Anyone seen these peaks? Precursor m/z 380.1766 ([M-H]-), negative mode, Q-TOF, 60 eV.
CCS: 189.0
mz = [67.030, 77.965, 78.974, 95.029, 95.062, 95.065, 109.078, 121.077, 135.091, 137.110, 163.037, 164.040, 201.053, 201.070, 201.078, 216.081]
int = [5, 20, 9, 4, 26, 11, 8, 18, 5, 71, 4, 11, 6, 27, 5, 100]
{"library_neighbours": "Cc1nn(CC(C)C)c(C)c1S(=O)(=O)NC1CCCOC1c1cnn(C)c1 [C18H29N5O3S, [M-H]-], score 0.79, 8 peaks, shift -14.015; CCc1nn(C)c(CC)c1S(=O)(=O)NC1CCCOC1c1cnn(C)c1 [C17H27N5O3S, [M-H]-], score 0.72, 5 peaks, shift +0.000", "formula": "C17H27N5O3S", "fragments": "216.081 C8H14N3O2S-; 201.070 C8H13N2O2S-; 137.110 C8H13N2-; 95.062 C5H7N2-; 77.965 NO2S-", "groups": "sulfonamide, pyrazole", "smiles": "CCc1nn(C)c(CC)c1S(=O)(=O)NC1CCOC1c1cnn(CC)c1", "name": "3,5-diethyl-N-[(2R,3S)-2-(1-ethyl-1H-pyrazol-4-yl)oxolan-3-yl]-1-methyl-1H-pyrazole-4-sulfonamide"}
